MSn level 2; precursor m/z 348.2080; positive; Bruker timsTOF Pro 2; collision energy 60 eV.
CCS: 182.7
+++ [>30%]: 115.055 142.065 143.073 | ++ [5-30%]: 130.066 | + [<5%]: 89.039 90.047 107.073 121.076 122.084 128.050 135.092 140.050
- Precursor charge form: [M+H]+
- Molecular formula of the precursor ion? C22H26N3O+
- Give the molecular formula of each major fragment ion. 143.073 C10H9N+, 142.065 C10H8N+, 140.050 C10H6N+, 130.066 C9H8N+, 121.076 C7H9N2+
- Going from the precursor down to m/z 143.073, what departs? C12H17N2O
- Write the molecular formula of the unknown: C22H25N3O
- How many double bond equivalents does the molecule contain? 12
- functional_groups: amide; aniline nitrogen; benzene ring; pyridine
- Predicted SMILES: Cc1ccc(NCc2cnc3ccccc3c2)cc1NC(=O)C(C)(C)C
